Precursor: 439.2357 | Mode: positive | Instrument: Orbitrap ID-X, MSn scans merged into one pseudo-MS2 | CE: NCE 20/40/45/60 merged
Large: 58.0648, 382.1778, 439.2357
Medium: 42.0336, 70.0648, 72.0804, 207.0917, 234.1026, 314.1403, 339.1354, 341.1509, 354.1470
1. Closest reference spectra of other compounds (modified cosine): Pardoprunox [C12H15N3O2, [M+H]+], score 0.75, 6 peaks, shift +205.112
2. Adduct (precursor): [M+H]+
3. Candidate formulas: C25H26N8 (+0.9 ppm), C15H35N8O3PS (-1.4 ppm), C17H36ClN6O3P (+2.1 ppm), C22H32F2N4OS (+4.4 ppm), C14H28F2N10O4 (+4.8 ppm); 57 CHNOPSFCl formulas within 5 ppm
4. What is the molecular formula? C25H26N8
5. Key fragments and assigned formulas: 382.1778 C22H20N7+; 354.1470 C20H16N7+; 341.1509 C20H17N6+; 339.1354 C20H15N6+; 72.0804 C4H10N+; 70.0648 C4H8N+; 58.0648 C3H8N+; 42.0336 C2H4N+
6. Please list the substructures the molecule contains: tertiary amine, aniline nitrogen, benzene ring, pyridine, piperazine, pyrazole, pyrimidine
7. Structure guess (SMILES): Cc1nc(-c2cnn(C)c2)nc2c1[nH]c1ncc(-c3ccc(N4CCN(C)CC4)cc3)cc12
